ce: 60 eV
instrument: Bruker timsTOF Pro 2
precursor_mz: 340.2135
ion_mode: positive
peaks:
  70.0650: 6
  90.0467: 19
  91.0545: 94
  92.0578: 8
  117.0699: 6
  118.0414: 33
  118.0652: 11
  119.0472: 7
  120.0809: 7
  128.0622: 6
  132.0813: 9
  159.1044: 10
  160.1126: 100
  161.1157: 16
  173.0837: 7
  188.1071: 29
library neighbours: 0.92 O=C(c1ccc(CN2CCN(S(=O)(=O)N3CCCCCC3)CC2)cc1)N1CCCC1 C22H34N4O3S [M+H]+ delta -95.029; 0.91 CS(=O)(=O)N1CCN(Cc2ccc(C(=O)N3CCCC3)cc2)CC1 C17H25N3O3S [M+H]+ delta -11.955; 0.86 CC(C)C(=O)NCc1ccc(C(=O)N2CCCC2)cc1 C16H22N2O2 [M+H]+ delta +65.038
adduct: [M+H]+
neutral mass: 339.2059
formula: C19H25N5O
diagnostic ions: 91.0545 = benzyl/tropylium, 70.0650 = pyrrolinium (proline/pyrrolidine immonium)
smiles: O=C(c1ccc(CN2CCCC2Cn2cncn2)cc1)N1CCCC1
name: 1-[(1-{[4-(pyrrolidine-1-carbonyl)phenyl]methyl}pyrrolidin-2-yl)methyl]-1H-1,2,4-triazole
